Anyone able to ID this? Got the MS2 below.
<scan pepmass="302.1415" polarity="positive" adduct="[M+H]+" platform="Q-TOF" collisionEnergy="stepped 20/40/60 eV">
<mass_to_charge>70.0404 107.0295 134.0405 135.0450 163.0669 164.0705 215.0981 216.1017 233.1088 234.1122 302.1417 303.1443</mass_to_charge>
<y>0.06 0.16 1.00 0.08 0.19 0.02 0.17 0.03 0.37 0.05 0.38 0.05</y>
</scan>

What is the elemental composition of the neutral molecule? C15H16FN5O
Tentative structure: c1(C#N)ccc(F)c(CN2CCC(O)(Cn3ccnn3)C2)c1
